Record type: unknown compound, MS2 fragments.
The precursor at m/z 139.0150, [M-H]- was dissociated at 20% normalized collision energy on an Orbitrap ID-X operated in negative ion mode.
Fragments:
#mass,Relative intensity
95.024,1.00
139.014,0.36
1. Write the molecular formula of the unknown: C5H4N2O3
2. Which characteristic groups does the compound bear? carboxylic acid; pyrimidine
3. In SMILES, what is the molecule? O=C(O)c1cnc[nH]c1=O
